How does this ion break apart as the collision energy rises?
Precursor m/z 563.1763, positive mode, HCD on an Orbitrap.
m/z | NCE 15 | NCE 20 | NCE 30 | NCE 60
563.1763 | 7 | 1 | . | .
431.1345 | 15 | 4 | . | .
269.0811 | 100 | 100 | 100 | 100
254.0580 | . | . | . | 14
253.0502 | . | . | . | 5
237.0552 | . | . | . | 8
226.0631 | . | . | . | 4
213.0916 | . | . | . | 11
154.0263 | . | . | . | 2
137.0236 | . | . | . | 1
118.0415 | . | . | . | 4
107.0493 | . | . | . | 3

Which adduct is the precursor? [M+H]+
Base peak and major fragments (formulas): 431.1345 C22H23O9+; 269.0811 C16H13O4+; 254.0580 C15H10O4+
Molecular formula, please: C27H30O13
Output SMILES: COc1ccc(-c2coc3cc(OC4OC(CO)C(O)C(O)C4OC4OCC(O)(CO)C4O)ccc3c2=O)cc1
Name: Glycyroside
